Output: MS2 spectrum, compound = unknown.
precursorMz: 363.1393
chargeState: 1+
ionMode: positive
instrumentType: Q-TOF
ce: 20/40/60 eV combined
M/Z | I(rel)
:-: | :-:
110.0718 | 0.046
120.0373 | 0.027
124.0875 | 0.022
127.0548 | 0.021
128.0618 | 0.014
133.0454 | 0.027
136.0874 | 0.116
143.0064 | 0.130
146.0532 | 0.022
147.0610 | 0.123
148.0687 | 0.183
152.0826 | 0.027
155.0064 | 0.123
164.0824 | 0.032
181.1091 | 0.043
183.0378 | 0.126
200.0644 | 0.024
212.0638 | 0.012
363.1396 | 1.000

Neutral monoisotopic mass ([M+H]+): 363.1393 - 1.0073 = 362.1320 Da
102 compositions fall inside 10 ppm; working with C18H20ClFN4O (+2.9 ppm; RDBE 10).
Given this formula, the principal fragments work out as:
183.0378 C10H9ClF+, loss of C8H12N4O
181.1091 C8H13N4O+, loss of C10H8ClF
164.0824 C8H10N3O+, loss of C10H11ClFN
155.0064 C8H5ClF+, loss of C10H16N4O
148.0687 C10H9F+, loss of C8H12ClN4O
147.0610 C10H8F+, loss of C8H13ClN4O
143.0064 C7H5ClF+, loss of C11H16N4O
136.0874 C7H10N3+, loss of C11H11ClFNO
110.0718 C5H8N3+, loss of C13H13ClFNO
Final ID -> Cc1nnc2n1CC(C(=O)NCC1(c3ccc(F)cc3Cl)CC1)CC2 | C18H20ClFN4O
